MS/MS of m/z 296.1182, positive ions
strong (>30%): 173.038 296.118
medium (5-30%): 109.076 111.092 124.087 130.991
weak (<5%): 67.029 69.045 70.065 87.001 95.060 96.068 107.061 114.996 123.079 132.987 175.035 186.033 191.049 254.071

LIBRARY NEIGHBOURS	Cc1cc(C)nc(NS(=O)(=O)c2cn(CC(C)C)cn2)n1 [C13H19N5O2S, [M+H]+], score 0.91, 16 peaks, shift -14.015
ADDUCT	[M+H]+
NEUTRAL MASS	295.1103
FORMULA	C12H17N5O2S
RDBE	7
SMILES	Cc1cc(C)nc(NS(=O)(=O)c2cn(C(C)C)cn2)n1
INSTRUMENT	Bruker timsTOF Pro 2
COLLISION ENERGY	stepped 20/40/60 eV
CCS	167.2
